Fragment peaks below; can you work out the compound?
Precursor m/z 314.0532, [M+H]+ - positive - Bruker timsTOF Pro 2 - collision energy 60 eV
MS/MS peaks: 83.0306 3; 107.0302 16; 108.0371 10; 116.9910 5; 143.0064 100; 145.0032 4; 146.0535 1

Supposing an [M+H]+ ion, M works out to 314.0532 - 1.0073 = 313.0459 Da.
Accurate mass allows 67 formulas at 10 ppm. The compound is C13H13ClFN3OS (+2.3 ppm, 8 rings plus double bonds).
MS2 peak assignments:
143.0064 C7H5ClF+, loss of C6H9N3OS
108.0371 C7H5F+, loss of C6H9ClN3OS
107.0302 C7H4F+, loss of C6H10ClN3OS
Fragments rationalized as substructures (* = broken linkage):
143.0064 *Cc1c(F)cccc1Cl
108.0371 *Cc1c(*)cccc1F
107.0302 *Cc1c(*)cccc1F
Solution: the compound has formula C13H13ClFN3OS and SMILES CCc1nnsc1C(=O)N(C)Cc1c(F)cccc1Cl.
